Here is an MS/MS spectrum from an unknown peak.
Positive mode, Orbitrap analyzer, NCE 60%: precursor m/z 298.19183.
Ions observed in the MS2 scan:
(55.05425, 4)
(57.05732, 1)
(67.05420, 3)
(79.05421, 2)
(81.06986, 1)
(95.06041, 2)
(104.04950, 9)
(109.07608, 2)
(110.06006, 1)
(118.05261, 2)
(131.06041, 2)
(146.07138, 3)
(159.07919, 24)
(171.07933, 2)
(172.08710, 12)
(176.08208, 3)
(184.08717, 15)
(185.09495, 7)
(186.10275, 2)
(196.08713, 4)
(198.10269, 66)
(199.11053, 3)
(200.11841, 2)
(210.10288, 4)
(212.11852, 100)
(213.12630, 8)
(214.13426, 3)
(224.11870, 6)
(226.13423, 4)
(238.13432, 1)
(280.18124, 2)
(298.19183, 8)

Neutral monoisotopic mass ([M+H]+): 298.19183 - 1.0073 = 297.1846 Da
Exam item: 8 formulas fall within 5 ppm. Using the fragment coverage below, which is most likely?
C18H23N3O +1.5 ppm, 100%
C15H24FN3O2 -2.4 ppm, 9%
C8H21F2N9O +2.8 ppm, 78%
C10H27N5O3S +3.7 ppm, 77%
C16H28NO2P -4.1 ppm, 7%
We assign C18H23N3O, which fits the MS/MS peaks best (+1.5 ppm; RDBE = 9).
Assigned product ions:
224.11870 C14H14N3+, loss of C4H10O
212.11852 C13H14N3+, loss of C5H10O
198.10269 C12H12N3+, loss of C6H12O
196.08713 C12H10N3+, loss of C6H14O
184.08717 C11H10N3+, loss of C7H14O
172.08710 C10H10N3+, loss of C8H14O
159.07919 C9H9N3+, loss of C9H15O
Conclusion: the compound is c1ccc(-c2nnc3n2CCCCC3C2CCOCC2)cc1, formula C18H23N3O.
